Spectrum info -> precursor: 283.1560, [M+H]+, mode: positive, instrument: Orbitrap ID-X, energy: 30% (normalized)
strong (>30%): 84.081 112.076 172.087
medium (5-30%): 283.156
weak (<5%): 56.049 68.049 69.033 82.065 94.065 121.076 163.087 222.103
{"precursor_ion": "C16H19N4O+", "formula": "C16H18N4O", "groups": "amide; secondary amine; benzene ring; piperidine; pyrimidine", "smiles": "O=C(Nc1cnc(-c2ccccc2)nc1)C1CCNCC1"}
